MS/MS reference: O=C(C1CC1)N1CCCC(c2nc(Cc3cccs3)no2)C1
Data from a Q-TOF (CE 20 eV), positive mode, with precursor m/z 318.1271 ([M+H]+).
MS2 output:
strong [over 30%]	250.101 318.127
medium [5 to 30%]	97.012 152.108 180.103 233.075
weak [up to 5%]	112.077 139.034
